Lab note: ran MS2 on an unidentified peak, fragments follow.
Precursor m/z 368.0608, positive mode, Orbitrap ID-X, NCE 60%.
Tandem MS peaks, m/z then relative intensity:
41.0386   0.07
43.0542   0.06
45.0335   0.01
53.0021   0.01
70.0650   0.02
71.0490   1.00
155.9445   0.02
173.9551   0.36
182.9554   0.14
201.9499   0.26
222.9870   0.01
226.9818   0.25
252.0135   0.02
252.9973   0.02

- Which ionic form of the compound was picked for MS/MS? [M+H]+
- PRECURSOR_FORMULA: C15H19BrN3O3+
- Dominant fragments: 226.9818 C8H8BrN2O+, 182.9554 C6H4BrN2+, 71.0490 C4H7O+, 43.0542 C3H7+, 41.0386 C3H5+
- Interpret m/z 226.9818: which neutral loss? C7H11NO2
- Elemental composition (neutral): C15H18BrN3O3
- Assigned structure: N1(C(=O)c2ccc(Br)cn2)CCN(C(=O)C2CCCO2)CC1
